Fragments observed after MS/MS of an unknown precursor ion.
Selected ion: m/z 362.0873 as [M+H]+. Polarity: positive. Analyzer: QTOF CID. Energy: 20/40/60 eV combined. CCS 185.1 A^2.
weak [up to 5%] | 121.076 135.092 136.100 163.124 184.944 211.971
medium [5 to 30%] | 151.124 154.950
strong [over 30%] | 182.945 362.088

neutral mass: 361.0790
precursor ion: C17H21BrN3O+
fragments: 182.945 C7H4BrO+, 154.950 C6H4Br+, 151.124 C9H15N2+, 136.100 C8H12N2+, 135.092 C8H11N2+
formula: C17H20BrN3O
rdbe: 9
groups: amide; benzene ring; imidazole; aryl bromide
name: 5-(4-bromobenzoyl)-1-methyl-2-(propan-2-yl)-1H,4H,5H,6H,7H-imidazo[4,5-c]pyridine
smiles: CC(C)c1nc2c(n1C)CCN(C(=O)c1ccc(Br)cc1)C2
